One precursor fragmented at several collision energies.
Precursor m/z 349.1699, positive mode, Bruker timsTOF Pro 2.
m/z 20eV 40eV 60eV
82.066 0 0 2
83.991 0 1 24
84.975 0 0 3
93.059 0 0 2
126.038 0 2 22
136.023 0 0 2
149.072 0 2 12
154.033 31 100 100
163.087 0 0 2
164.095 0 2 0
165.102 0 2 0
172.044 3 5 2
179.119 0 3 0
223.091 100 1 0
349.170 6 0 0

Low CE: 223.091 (C11H15N2OS+) most intense. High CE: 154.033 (C7H8NOS+) most intense.
ADDUCT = [M+H]+
FORMULA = C17H24N4O2S
SMILES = COc1c(C2CCCN2C(=O)c2csc(C(C)C)n2)c(C)nn1C
